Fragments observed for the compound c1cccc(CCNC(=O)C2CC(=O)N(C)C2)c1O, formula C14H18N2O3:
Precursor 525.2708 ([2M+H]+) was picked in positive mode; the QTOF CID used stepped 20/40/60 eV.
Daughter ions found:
121.0655 17 [C8H9O+] | 202.0872 3 [C12H12NO2+] | 220.0977 24 [C12H14NO3+] | 263.1400 100 [C14H19N2O3+]
Collision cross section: 213.3
